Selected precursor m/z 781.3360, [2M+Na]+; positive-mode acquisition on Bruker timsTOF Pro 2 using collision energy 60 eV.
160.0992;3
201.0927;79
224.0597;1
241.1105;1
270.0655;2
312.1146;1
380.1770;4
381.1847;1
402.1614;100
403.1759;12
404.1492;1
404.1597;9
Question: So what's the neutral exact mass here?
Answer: 379.1730
Question: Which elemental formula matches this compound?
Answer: C19H26FN3O2S
Question: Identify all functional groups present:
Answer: aniline nitrogen, sulfonamide, benzene ring, pyrazole, aryl fluoride
Question: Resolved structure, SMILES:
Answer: Cc1nn(C(C)C)c(C)c1S(=O)(=O)N(c1ccccc1F)C1CCCC1
